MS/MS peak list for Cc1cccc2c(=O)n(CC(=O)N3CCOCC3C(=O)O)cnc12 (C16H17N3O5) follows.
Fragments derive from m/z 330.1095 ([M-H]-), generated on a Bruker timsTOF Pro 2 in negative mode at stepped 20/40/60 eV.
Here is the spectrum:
#Mass|RA
116.0500|9
145.0767|3
159.0564|7
173.0722|100
217.0616|62
286.1192|24
330.1089|6
Ion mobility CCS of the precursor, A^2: 191.8
